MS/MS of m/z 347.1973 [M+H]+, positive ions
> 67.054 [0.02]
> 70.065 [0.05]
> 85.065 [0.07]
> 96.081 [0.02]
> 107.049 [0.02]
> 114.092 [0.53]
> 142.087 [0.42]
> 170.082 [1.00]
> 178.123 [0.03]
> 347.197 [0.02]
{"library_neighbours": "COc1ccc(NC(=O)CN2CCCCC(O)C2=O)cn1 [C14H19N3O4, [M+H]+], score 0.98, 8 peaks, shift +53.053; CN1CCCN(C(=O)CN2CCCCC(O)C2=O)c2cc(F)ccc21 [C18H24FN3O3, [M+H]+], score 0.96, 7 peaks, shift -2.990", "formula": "C19H26N2O4", "rdbe": "8", "smiles": "CC1(C)CN(C(=O)CN2CCCCC(O)C2=O)Cc2ccccc2O1", "instrument": "Bruker timsTOF Pro 2", "collision_energy": "stepped 20/40/60 eV", "ccs": "180.0"}
